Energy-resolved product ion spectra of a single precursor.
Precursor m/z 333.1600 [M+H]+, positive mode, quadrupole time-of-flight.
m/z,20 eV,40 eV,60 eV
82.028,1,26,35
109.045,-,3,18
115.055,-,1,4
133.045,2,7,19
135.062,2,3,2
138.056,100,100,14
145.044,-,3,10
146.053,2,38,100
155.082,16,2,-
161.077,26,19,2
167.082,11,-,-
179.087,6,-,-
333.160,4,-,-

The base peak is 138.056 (C7H8NO2+) when the collision energy is low and 146.053 (C10H7F+) when it is high.
Q: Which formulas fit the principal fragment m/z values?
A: 161.077 C11H10F+; 146.053 C10H7F+; 138.056 C7H8NO2+; 133.045 C9H6F+; 109.045 C7H6F+; 82.028 C4H4NO+
Q: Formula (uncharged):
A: C18H21FN2O3
Q: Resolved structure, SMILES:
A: CCc1onc(C)c1C(=O)NCC1CCOC1c1ccc(F)cc1
Q: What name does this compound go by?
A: 5-ethyl-N-{[(2R,3S)-2-(4-fluorophenyl)oxolan-3-yl]methyl}-3-methyl-1,2-oxazole-4-carboxamide
